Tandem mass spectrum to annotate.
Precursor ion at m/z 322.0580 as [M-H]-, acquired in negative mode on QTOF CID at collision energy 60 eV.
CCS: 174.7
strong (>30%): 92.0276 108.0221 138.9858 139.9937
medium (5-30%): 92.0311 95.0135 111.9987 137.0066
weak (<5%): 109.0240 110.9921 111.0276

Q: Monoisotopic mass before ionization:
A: 323.0650
Q: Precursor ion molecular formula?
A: C15H16NO3S2-
Q: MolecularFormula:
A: C15H17NO3S2
Q: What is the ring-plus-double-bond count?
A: 8
Q: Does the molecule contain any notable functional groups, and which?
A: amide; phenol; benzene ring; thiophene
Q: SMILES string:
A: CCc1ccc(CNC(=O)CS(=O)c2ccc(O)cc2)s1
